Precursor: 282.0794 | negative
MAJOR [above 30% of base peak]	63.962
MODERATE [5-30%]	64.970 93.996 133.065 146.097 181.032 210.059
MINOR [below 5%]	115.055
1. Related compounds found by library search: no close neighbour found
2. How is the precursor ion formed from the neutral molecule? [M-H]-
3. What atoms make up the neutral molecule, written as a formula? C13H17NO4S
4. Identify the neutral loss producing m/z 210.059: C3H4O2
5. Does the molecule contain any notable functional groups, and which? carboxylic acid, sulfonamide, benzene ring
6. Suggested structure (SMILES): CC(C(=O)O)N(C)S(=O)(=O)c1ccc2c(c1)CCC2
7. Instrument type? Orbitrap ID-X
8. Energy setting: 60% (normalized)
